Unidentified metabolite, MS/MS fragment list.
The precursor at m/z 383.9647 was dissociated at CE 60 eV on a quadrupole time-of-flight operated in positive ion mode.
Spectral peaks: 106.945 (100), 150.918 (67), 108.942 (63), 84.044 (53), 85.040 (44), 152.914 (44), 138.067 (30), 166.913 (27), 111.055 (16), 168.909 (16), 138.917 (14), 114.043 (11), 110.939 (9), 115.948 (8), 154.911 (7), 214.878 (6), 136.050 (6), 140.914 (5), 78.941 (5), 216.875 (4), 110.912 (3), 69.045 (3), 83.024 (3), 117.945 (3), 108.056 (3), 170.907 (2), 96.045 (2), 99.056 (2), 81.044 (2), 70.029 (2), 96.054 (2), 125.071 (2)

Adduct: [M+H]+
Formula: C11H11Cl2N3O4S2
Smiles: Cc1nnc(C2CN(S(=O)(=O)c3cc(Cl)sc3Cl)CCO2)o1
